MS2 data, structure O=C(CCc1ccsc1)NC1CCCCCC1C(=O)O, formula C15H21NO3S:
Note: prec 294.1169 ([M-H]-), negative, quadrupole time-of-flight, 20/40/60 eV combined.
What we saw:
96.0045 = 58;
111.0279 = 196;
154.0333 = 278;
156.1032 = 627;
294.1180 = 999
CCS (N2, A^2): 173.6
